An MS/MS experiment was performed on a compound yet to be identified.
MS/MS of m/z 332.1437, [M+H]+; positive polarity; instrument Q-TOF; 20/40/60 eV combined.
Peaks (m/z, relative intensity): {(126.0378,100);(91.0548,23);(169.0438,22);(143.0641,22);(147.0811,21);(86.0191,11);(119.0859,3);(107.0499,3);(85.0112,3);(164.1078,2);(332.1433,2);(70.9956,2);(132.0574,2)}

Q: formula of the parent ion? C17H22N3O2S+. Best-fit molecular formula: C17H21N3O2S. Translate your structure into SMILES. C=CCOc1ccccc1CNC(=O)NCc1nc(C)c(C)s1. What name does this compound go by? 3-[(4,5-dimethyl-1,3-thiazol-2-yl)methyl]-1-{[2-(prop-2-en-1-yloxy)phenyl]methyl}urea.
